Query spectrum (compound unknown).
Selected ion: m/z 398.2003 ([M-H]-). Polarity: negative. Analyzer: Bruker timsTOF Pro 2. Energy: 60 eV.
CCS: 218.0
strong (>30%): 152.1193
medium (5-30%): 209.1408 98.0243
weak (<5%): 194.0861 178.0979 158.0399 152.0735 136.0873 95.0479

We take [M-H]-, so the intact neutral weighs 398.2003 + 1.0073 = 399.2076 Da.
Taking C21H26FN5O2 from the 60 candidates at 10 ppm (+1.3 ppm error, RDBE 11).
The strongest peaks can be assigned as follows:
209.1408 C10H17N4O-, loss of C11H8FNO
178.0979 C9H12N3O-, loss of C12H13FN2O
152.1193 C8H14N3-, loss of C13H11FN2O2
98.0243 C4H4NO2-, loss of C17H21FN4
Substructure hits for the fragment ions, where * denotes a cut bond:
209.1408 *NC(*)C(=O)Nc1cc(CC(C)(C)C)[nH]n1
178.0979 *C(=O)Nc1cc(CC(C)(C)C)[nH]n1
152.1193 *Nc1cc(CC(C)(C)C)[nH]n1
98.0243 *C(=O)C(*)NC(C)=O
Here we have N-[3-(2,2-dimethylpropyl)-1H-pyrazol-5-yl]-2-acetamido-3-(6-fluoro-1H-indol-3-yl)propanamide, C21H26FN5O2, whose SMILES is c1cc(F)cc2[nH]cc(CC(NC(C)=O)C(=O)Nc3cc(CC(C)(C)C)[nH]n3)c12.
